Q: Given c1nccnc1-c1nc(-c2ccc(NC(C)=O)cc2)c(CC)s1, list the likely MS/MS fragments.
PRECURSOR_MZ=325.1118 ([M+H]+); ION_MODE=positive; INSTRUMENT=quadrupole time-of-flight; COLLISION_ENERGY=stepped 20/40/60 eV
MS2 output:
STRONG, 30-100%: [325.112 [C17H17N4OS+]]
MEDIUM, 5-30%: [127.054 / 130.066 / 144.081 / 145.089 / 149.030 / 162.038 / 268.077 / 283.101 [C15H15N4S+]]
WEAK, 0-5%: [178.069 / 267.071 [C14H11N4S+] / 284.096]
